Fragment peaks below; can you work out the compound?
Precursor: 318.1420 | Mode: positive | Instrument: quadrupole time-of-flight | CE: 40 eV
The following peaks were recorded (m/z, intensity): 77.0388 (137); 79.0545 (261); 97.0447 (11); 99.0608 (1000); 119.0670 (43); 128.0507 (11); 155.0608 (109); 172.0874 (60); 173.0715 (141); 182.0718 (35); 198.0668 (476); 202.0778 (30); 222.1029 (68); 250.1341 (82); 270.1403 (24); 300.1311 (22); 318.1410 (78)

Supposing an [M+H]+ ion, M works out to 318.1420 - 1.0073 = 317.1347 Da.
Q: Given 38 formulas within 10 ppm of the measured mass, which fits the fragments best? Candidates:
C17H17F2N3O +2.4 ppm, 100%
C7H15F4N9O +3.6 ppm, 95%
C9H16FN9O3 -4.1 ppm, 92%
C20H16FN3 +6.0 ppm, 72%
On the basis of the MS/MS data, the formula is C17H17F2N3O (+2.4 ppm; 10 rings and double bonds).
Fragments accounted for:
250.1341 C16H16N3+, loss of CH2F2O
222.1029 C14H12N3+, loss of C3H6F2O
198.0668 C11H8N3O+, loss of C6H10F2
173.0715 C10H9N2O+, loss of C7H9F2N
172.0874 C10H10N3+, loss of C7H8F2O
155.0608 C10H7N2+, loss of C7H11F2NO
99.0608 C6H8F+, loss of C11H10FN3O
79.0545 C6H7+, loss of C11H11F2N3O
77.0388 C6H5+, loss of C11H13F2N3O; phenyl
All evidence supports C17H17F2N3O with the connectivity O=C(Nc1ccc(-c2ccccc2)nn1)C1(C(F)F)CCCC1.
